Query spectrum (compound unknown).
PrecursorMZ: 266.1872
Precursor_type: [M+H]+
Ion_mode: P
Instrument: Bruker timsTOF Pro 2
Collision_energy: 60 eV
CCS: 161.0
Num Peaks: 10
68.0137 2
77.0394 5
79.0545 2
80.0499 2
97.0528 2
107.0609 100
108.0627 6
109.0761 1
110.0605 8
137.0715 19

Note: [M+H]+ assumed; M = 266.1872 - 1.0073 = 265.1799 Da.
8 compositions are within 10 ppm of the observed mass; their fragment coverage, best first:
C14H23N3O2 +3.4 ppm, 96%
C12H28NO3P -2.9 ppm, 81%
C13H28ClNO2 -3.5 ppm, 81%
Given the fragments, C14H23N3O2 is the most plausible formula (+3.4 ppm; RDBE 5).
Formulas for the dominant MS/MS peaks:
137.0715 C7H9N2O+, loss of C7H15NO
110.0605 C6H8NO+, loss of C8H16N2O
107.0609 C6H7N2+, loss of C8H17NO2
This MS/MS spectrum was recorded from CN(CCC1CCCO1)Cc1n[nH]c2c1COCC2, which has the formula C14H23N3O2.
